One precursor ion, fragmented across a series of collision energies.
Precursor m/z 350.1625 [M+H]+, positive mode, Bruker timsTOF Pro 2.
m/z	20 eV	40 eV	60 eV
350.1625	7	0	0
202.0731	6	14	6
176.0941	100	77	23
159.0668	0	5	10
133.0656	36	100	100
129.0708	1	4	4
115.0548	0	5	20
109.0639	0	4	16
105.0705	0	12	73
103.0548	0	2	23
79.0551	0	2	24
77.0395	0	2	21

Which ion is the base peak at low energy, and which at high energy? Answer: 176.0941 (C8H10N5+) and 133.0656 (C9H9O+), respectively.
Question: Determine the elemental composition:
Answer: C19H19N5O2
Question: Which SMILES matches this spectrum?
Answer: c1(-n2nccc2NC(=O)CC2OCCc3ccccc32)ccc(C)nn1
